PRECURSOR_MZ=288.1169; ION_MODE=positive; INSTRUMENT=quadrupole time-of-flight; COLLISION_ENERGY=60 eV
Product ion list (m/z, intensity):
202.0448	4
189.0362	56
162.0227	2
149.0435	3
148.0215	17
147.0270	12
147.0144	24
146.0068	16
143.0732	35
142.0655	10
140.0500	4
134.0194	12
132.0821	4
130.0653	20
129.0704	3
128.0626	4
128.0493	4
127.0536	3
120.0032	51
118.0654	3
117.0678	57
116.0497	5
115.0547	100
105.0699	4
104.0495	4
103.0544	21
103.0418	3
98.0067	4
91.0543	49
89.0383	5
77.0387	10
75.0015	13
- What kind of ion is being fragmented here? [M+H]+
- Mass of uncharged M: 287.1092
- Precursor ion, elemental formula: C15H18N3OS+
- Best-fit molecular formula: C15H17N3OS
- Structure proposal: CC(C)C(=O)Nc1nnc(C2(c3ccccc3)CC2)s1
